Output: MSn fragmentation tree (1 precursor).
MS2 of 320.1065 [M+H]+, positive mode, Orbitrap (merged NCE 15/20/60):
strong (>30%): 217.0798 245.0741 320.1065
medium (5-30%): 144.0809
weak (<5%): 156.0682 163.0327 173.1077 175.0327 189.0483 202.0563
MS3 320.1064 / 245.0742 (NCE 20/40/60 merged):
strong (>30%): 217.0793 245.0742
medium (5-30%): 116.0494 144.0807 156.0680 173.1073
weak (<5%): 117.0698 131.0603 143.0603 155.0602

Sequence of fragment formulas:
C15H18N3O3S+, minus C2H5NO2 gives C13H13N2OS+
{"formula": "C15H17N3O3S", "smiles": "N#Cc1cc2c(nc1SCC(=O)NCC(=O)O)CCCCC2"}
